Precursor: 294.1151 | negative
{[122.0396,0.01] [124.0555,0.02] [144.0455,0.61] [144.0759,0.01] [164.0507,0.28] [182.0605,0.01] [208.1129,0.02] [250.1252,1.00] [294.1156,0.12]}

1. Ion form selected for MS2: [M-H]-
2. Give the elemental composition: C15H18FNO4
3. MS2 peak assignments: 250.1252 C14H17FNO2-; 144.0455 C9H6NO-
4. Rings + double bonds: 7
5. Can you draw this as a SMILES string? C1CCCC1OCC(=O)Nc1ccc(CC(=O)O)c(F)c1
6. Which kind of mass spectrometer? Bruker timsTOF Pro 2
7. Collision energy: 20 eV
8. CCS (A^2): 173.5
